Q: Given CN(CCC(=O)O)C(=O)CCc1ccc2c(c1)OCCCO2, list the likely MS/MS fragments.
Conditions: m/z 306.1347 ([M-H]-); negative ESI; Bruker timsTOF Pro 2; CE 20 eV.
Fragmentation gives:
over 30%: 102.0551, 234.1134, 306.1345 | up to 5%: 159.0810, 177.0915, 193.0743
Ion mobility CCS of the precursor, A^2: 178.9
